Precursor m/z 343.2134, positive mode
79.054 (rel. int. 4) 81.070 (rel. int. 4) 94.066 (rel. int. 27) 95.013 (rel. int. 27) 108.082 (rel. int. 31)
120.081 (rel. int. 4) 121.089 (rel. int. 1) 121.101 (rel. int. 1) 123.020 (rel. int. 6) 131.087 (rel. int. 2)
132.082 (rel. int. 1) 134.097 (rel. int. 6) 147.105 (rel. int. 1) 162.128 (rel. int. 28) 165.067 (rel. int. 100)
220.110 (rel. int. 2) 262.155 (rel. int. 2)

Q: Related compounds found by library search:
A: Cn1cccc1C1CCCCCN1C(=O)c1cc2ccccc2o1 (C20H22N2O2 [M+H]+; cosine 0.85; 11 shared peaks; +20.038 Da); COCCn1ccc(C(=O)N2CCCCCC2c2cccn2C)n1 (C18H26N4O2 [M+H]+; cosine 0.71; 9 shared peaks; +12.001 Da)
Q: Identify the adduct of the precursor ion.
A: [M+H]+
Q: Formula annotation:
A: C19H26N4O2
Q: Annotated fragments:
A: 165.067 C8H9N2O2+; 162.128 C11H16N+; 108.082 C7H10N+
Q: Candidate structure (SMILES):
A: CCCn1nc(C(=O)N2CCCCCC2c2cccn2C)ccc1=O
Q: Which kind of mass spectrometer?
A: Bruker timsTOF Pro 2
Q: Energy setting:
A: 40 eV
Q: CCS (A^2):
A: 185.4
